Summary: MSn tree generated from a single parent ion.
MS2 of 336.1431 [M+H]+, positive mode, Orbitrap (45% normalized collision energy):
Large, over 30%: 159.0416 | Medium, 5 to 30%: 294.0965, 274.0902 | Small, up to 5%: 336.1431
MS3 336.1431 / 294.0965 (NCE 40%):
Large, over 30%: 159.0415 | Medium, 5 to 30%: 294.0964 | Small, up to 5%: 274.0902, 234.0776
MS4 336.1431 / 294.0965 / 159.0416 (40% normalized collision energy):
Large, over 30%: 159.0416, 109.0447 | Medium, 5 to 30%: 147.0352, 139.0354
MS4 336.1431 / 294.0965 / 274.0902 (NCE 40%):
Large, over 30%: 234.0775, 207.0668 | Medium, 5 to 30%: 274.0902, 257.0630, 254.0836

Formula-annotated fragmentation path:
C16H17F3N5+, minus C3H6 gives C13H11F3N5+, minus C5H5N5 gives C8H6F3+
C16H17F3N5+, minus C3H6 gives C13H11F3N5+, minus FH gives C13H10F2N5+
Question: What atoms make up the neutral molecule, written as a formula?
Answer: C16H16F3N5
Question: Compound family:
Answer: Imidazopyrimidines / Purines and purine derivatives
Question: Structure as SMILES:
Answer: CC(C)n1cnc2c(NCc3cccc(C(F)(F)F)c3)ncnc21
Question: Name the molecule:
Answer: Longdaysin
